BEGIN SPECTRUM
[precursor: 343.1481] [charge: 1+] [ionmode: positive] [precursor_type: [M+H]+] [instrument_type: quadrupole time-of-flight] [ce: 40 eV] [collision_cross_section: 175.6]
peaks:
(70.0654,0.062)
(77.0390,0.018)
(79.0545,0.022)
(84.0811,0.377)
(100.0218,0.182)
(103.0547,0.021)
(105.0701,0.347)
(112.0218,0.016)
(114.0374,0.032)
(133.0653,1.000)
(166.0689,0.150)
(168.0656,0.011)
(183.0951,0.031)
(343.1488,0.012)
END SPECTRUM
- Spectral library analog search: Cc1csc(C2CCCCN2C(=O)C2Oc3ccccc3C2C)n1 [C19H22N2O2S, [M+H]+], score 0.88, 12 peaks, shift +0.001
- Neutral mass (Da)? 342.1402
- What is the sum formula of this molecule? C19H22N2O2S
- Index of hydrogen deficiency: 10
- Elucidated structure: Cc1csc(C2CCCCN2C(=O)C2CCOc3ccccc32)n1
